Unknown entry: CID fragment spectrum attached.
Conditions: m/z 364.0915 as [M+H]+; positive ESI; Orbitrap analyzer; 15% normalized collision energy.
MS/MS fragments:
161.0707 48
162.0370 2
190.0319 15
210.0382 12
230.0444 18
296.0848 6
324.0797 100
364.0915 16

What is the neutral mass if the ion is [M+H]+? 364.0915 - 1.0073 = 363.0842 Da.
At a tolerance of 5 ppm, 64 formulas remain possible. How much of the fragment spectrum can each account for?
C12H16ClF2N7S -0.6 ppm, 100%
C10H12F3N9OS +1.3 ppm, 100%
C17H15F2N3O2S -3.0 ppm, 100%
Although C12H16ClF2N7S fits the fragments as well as C17H15F2N3O2S does, the formula is C17H15F2N3O2S (-3.0 ppm, RDBE 11).
Main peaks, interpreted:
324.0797 C17H14N3O2S+, loss of F2H2
296.0848 C16H14N3OS+, loss of CH2F2O
230.0444 C10H10F2NOS+, loss of C7H6N2O
210.0382 C10H9FNOS+, loss of C7H7FN2O
190.0319 C10H8NOS+, loss of C7H8F2N2O
161.0707 C9H9N2O+, loss of C8H7F2NOS
Answer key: 2-[(difluoromethyl)sulfanyl]-N-{2-[4-(furan-3-yl)-1H-pyrazol-1-yl]ethyl}benzamide (C17H15F2N3O2S); SMILES c1(SC(F)F)ccccc1C(=O)NCCn1cc(-c2ccoc2)cn1
